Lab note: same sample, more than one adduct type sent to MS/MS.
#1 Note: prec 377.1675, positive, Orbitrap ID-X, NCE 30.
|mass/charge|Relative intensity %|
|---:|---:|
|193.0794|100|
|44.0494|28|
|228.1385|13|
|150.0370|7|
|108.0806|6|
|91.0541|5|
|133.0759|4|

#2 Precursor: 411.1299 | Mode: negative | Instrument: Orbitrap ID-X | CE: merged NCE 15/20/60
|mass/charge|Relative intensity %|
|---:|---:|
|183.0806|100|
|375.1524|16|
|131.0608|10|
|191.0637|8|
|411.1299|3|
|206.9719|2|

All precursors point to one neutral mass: 376.1602 from 377.1675 as [M+H]+; 376.1605 from 411.1299 as [M+Cl]-.
- Write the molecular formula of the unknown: C23H24N2OS
- For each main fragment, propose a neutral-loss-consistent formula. from the [M+Cl]- precursor, 375.1524 C23H23N2OS-; 183.0806 C13H11O-; 131.0608 C8H7N2-
- Structure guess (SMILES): Cc1ccccc1NC(S)=NCCOc1ccccc1Cc1ccccc1
